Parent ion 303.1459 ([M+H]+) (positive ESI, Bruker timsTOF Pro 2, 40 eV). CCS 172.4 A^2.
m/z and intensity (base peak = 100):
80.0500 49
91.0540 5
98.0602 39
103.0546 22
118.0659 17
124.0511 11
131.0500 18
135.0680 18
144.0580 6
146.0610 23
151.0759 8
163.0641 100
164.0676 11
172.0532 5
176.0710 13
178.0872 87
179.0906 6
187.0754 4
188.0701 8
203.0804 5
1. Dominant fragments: 178.0872 C10H12NO2+, 176.0710 C10H10NO2+, 146.0610 C9H8NO+, 135.0680 C6H7N4+, 131.0500 C9H7O+, 124.0511 C5H6N3O+, 118.0659 C8H8N+, 103.0546 C8H7+
2. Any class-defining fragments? 91.0540 = benzyl/tropylium
3. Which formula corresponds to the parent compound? C15H18N4O3
4. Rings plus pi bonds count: 9
5. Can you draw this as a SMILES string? CCn1cc(C(=O)N2CCc3cc(O)c(OC)cc3C2)nn1
